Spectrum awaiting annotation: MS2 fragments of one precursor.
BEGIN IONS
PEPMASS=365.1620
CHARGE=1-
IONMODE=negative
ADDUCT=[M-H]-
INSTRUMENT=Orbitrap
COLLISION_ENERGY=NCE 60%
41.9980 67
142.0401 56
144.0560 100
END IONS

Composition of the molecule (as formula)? C20H22N4O3. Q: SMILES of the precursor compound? O=C(NCc1nc2ccccc2n1CC(=O)N1CCCCC1)c1ccco1.
